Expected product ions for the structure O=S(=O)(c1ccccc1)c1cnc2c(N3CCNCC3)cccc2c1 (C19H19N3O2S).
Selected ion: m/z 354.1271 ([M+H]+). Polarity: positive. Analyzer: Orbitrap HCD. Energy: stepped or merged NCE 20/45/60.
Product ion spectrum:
<peaks>
70.065 [6]
129.057 [14]
155.061 [12]
158.084 [15]
169.076 [20]
170.084 [82]
202.074 [17]
205.089 [5]
232.100 [5]
296.062 [8]
311.086 [100]
354.127 [84]
</peaks>
